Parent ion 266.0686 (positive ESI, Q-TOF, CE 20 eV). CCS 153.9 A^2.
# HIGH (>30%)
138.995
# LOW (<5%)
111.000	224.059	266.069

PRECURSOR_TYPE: [M+H]+. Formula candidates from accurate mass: C7H13Cl2N7 (+1.4 ppm), C12H12ClN3O2 (-1.8 ppm), C6H12F4N3O2P (+3.8 ppm), C13H7N5O2 (+5.1 ppm); 27 CHNOPSFCl formulas within 10 ppm. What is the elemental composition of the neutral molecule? C12H12ClN3O2. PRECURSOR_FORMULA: C12H13ClN3O2+. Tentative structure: Cc1nc(CN(C)C(=O)c2ccccc2Cl)no1.
